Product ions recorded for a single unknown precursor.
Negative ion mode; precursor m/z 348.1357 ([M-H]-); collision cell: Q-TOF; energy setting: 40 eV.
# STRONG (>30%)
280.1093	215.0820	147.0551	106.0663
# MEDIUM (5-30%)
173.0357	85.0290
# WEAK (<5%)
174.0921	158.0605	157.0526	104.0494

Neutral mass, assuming [M-H]-: 348.1357 + 1.0073 = 349.1430 Da.
Within 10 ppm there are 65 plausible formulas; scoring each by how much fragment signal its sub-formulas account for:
C11H21FN7O3P +0.6 ppm, 100%
C20H19N3O3 +1.0 ppm, 99%
C17H20FN3O4 -2.3 ppm, 99%
C10H20FN9O2S -4.3 ppm, 100%
C13H16FN9O2 +5.4 ppm, 100%
Equal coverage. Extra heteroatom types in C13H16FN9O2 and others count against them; C20H19N3O3 stands (+1.0 ppm, RDBE 13).
Top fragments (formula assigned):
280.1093 C16H14N3O2-, loss of C4H4O
215.0820 C12H11N2O2-, loss of C8H7NO
173.0357 C9H5N2O2-, loss of C11H13NO
147.0551 C8H7N2O-, loss of C12H11NO2
106.0663 C7H8N-, loss of C13H10N2O3
Matched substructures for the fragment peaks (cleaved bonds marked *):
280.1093 *N(C)c1ccccc1C(=O)Nc1ccc2oc(C)nc2c1
215.0820 *NC(=O)c1ccccc1N(C)C(=O)C1CC1
173.0357 *C(=O)Nc1ccc2oc(C)nc2c1
147.0551 *Nc1ccc2oc(C)nc2c1
Annotation: Cc1nc2cc(NC(=O)c3ccccc3N(C)C(=O)C3CC3)ccc2o1, C20H19N3O3
